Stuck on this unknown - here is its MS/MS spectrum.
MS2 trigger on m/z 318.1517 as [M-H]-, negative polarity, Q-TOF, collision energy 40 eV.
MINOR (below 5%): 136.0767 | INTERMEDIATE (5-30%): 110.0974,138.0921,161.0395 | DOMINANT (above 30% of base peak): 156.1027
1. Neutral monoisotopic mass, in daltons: 319.1584
2. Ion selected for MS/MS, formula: C18H21FNO3-
3. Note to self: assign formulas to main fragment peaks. 156.1027 C8H14NO2-, 138.0921 C8H12NO-, 110.0974 C7H12N-
4. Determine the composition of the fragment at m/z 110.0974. C7H12N-
5. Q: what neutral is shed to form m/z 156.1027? C10H7FO
6. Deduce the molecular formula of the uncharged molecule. C18H22FNO3
7. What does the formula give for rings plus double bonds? 8
8. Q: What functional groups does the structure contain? carboxylic acid, amide, benzene ring, piperidine, aryl fluoride
9. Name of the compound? 3-{1-[4-(4-fluorophenyl)but-3-enoyl]piperidin-2-yl}propanoic acid
10. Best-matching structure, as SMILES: O=C(O)CCC1CCCCN1C(=O)CC=Cc1ccc(F)cc1
